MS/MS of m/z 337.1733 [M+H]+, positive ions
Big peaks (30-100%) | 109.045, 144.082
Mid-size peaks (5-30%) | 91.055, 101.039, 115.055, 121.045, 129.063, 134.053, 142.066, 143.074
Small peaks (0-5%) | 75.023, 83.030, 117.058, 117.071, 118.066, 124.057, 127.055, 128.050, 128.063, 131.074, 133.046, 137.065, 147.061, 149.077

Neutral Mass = 336.1638
Candidate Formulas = C21H24N2S (0.0 ppm), C12H24F4N2O4 (-3.6 ppm), C21H21FN2O (+6.6 ppm), C14H29N2O3PS (+7.1 ppm), C17H24N2O5 (-7.4 ppm); 39 CHNOPSFCl formulas within 10 ppm
Formula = C21H21FN2O
Precursor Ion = C21H22FN2O+
Fragments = 142.066 C10H8N+; 134.053 C9H7F+; 109.045 C7H6F+
Groups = amide, benzene ring, indole, aryl fluoride
Smiles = Cc1ccc2c(CC(=O)NCC3(c4cccc(F)c4)CC3)c[nH]c2c1
Instrument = Bruker timsTOF Pro 2
Collision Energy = 60 eV
Ccs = 180.1
